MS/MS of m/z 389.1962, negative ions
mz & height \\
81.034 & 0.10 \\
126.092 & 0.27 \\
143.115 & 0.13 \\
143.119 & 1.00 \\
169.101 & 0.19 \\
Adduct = [M+HCOO]-
Formula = C17H24N6O2
Precursor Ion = C18H25N6O4-
Fragments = 143.119 C7H15N2O-, 126.092 C7H12NO-, 81.034 C5H5O-
Rdbe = 9
Groups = amide, urea, pyridine, pyrazole
Smiles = CC(NC(=O)Nc1cnn(Cc2ccccn2)c1)C(=O)NC(C)(C)C
Instrument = Bruker timsTOF Pro 2
Collision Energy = 60 eV
Ccs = 201.8
